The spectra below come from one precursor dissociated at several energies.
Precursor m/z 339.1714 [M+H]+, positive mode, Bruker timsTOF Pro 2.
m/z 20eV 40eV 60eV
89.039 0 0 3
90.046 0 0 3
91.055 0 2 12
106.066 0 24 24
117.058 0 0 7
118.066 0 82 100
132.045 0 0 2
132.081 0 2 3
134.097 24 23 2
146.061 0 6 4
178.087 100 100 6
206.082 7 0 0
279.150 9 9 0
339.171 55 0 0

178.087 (C10H12NO2+) is most intense at low collision energy but is overtaken by 118.066 (C8H8N+) at high collision energy.
Formula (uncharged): C20H22N2O3. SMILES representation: COC(=O)CNc1ccc(CC(=O)N2CCCc3ccccc32)cc1.
